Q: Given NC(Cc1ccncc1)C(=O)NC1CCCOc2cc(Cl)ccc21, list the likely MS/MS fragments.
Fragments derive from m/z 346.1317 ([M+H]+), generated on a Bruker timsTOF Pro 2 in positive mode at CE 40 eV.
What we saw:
94.0662 [31]
104.0505 [55]
106.0660 [100]
125.0161 [8]
132.0454 [3]
134.0607 [11]
145.0654 [5]
146.0732 [12]
149.0716 [75]
153.0472 [2]
179.0263 [5]
181.0422 [34]
196.0531 [33]
329.1056 [26]
